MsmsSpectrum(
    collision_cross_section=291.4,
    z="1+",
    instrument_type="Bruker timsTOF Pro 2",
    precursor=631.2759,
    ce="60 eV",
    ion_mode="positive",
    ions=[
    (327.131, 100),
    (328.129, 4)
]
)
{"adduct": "[2M+Na]+", "formula": "C16H20N2O4", "fragments": "327.131 C16H20N2NaO4+"}
